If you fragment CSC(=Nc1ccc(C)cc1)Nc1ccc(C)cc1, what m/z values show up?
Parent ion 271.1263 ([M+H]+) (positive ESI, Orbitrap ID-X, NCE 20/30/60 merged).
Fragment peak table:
65.038 : 0.03; 79.054 : 0.21 C6H7+; 91.054 : 0.35 C7H7+; 106.065 : 0.36 C7H8N+; 149.029 : 0.72 C8H7NS+; 164.053 : 0.99 C9H10NS+; 223.123 : 0.58 C15H15N2+; 271.126 : 1.00 C16H19N2S+
